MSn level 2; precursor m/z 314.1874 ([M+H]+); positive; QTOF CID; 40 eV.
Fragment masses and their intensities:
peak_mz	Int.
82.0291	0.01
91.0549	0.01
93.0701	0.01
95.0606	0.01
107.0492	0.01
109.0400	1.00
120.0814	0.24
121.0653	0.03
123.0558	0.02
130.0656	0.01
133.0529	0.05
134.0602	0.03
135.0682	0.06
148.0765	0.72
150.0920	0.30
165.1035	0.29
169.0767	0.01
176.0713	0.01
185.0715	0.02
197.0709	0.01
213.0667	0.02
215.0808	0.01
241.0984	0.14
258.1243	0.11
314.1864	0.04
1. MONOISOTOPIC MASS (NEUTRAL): 313.1790
2. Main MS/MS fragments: 150.0920 C9H12NO+; 148.0765 C9H10NO+; 109.0400 C5H5N2O+
3. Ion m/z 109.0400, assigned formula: C5H5N2O+
4. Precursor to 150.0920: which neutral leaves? C9H12N2O
5. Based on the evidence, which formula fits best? C18H23N3O2
6. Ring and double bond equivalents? 9
7. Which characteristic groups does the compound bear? amide, benzene ring, pyrazole
8. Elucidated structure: CCCCn1cc(C(=O)N2CCOc3cc(C)ccc32)c(C)n1
